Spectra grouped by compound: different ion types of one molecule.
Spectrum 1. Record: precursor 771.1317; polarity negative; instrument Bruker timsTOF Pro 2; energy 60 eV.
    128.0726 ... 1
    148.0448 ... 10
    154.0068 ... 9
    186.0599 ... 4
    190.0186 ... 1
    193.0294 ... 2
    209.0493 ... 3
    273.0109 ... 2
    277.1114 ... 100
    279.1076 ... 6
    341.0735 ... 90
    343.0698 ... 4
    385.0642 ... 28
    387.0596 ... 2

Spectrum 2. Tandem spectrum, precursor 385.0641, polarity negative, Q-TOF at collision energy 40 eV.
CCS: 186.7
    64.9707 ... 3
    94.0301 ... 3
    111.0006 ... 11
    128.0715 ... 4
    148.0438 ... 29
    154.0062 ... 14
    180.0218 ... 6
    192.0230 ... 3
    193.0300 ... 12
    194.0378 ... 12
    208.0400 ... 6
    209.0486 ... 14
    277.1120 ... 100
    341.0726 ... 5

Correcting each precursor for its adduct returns 386.0695 from 771.1317 as [2M-H]-; 386.0714 from 385.0641 as [M-H]-.
formula	C16H19ClN2O5S
fragments	from the [2M-H]- precursor, 186.0599 C8H12NO2S-, 154.0068 C7H5ClNO-, 148.0448 C5H10NO2S-
smiles	O=C(O)C1CCCN(S(=O)(=O)C2CN(C(=O)c3cccc(Cl)c3)C2)C1
name	1-{[1-(3-chlorobenzoyl)azetidin-3-yl]sulfonyl}piperidine-3-carboxylic acid
